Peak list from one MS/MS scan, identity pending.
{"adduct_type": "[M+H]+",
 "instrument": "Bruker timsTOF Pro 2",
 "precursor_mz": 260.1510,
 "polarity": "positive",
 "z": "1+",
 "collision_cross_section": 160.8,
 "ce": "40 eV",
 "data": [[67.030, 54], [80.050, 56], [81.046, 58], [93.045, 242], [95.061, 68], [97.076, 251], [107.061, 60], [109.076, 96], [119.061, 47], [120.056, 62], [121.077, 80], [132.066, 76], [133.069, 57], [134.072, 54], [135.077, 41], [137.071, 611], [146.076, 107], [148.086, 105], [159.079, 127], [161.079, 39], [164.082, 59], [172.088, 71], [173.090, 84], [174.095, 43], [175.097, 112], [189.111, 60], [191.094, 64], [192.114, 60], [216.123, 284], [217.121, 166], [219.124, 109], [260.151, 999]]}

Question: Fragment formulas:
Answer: 216.123 C11H14N5+; 97.076 C5H9N2+; 93.045 C5H5N2+
Question: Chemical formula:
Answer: C13H17N5O
Question: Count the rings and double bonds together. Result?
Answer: 8
Question: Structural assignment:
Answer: Cc1cc(C)n(-c2cc(N3CCOCC3)ncn2)n1
